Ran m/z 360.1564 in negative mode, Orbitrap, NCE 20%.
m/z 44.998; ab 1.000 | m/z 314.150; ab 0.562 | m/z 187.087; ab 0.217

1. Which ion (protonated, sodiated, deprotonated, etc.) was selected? [M+HCOO]-
2. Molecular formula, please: C17H21N3O3
3. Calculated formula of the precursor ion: C18H22N3O5-
4. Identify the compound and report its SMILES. O=C(NCC1CCCO1)Nc1cc2c3c(c1)CCN3C(=O)CC2
